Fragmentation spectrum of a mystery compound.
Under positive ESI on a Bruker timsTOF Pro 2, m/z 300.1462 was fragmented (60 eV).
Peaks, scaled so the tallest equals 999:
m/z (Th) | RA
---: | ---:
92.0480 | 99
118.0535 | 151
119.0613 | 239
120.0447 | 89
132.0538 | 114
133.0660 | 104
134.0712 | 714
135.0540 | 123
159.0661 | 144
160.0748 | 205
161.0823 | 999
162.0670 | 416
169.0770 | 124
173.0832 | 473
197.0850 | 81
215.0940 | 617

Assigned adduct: [M+H]+. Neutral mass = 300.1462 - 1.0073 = 299.1389 Da.
A 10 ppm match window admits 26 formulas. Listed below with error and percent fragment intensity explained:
C15H17N5O2 +2.3 ppm, 98%
C13H22N3O3P -3.2 ppm, 95%
C10H15F2N9 -9.8 ppm, 82%
Preferred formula C15H17N5O2 -- +2.3 ppm, RDBE 10, strongest fragment support.
Peak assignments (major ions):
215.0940 C11H11N4O+, loss of C4H7NO
197.0850 C11H9N4+, loss of C4H9NO2
173.0832 C9H9N4+, loss of C6H9NO2
169.0770 C11H9N2+, loss of C4H9N3O2
161.0823 C8H9N4+, loss of C7H9NO2
159.0661 C8H7N4+, loss of C7H11NO2
120.0447 C7H6NO+, loss of C8H12N4O
119.0613 C7H7N2+, loss of C8H11N3O2
118.0535 C7H6N2+, loss of C8H12N3O2
On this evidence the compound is 1-ethyl-5-oxo-N-[4-(4H-1,2,4-triazol-3-yl)phenyl]pyrrolidine-3-carboxamide (C15H17N5O2), SMILES C1(C(=O)Nc2ccc(-c3nnc[nH]3)cc2)CC(=O)N(CC)C1.
